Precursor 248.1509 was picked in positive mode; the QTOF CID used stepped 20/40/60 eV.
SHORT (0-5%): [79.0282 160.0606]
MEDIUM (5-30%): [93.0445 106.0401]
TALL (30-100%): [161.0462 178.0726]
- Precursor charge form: [M+H]+
- Which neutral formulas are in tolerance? C12H17N5O (+1.3 ppm), C11H22ClN3O (-6.1 ppm), C7H17F4N5 (+6.5 ppm), C11H21NO5 (+6.7 ppm); 7 CHNOPSFCl formulas within 10 ppm
- Deduce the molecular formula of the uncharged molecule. C12H17N5O
- For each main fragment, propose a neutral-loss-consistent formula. 178.0726 C7H8N5O+; 161.0462 C7H5N4O+; 160.0606 C7H6N5+
- Translate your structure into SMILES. CCC(C)(C)NC(=O)c1nc2nccc(C)n2n1
